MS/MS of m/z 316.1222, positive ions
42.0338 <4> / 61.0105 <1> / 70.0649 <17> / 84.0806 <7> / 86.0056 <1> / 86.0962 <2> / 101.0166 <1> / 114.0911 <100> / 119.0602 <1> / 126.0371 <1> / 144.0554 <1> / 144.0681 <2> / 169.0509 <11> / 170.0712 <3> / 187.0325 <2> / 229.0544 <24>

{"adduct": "[M+H]+", "candidate_formulas": "C11H22FNO6S (-0.8 ppm), C15H17N5OS (-1.5 ppm), C9H20Cl2FN7 (+2.5 ppm); 18 CHNOPSFCl formulas within 5 ppm", "formula": "C15H17N5OS", "rdbe": "10", "groups": "tertiary amine; thioether; benzene ring; indole; morpholine", "smiles": "c1cccc2c1[nH]c1nc(SCCN3CCOCC3)nnc12", "name": "3-[(2-morpholin-4-ylethyl)thio]-5H-[1,2,4]triazino[5,6-b]indole", "instrument": "Orbitrap ID-X", "collision_energy": "NCE 60%"}
